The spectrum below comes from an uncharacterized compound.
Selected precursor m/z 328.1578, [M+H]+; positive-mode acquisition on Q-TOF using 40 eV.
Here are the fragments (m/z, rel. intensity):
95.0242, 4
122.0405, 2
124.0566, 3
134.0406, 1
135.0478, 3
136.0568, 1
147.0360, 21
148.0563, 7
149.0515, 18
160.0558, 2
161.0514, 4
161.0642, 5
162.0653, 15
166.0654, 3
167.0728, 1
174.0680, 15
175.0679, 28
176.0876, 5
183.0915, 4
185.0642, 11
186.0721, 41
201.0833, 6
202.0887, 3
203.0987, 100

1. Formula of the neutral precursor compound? C17H18FN5O
2. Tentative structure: c1ccc(F)c(C#N)c1N1CCCC(n2ccc(C(=O)NC)n2)C1
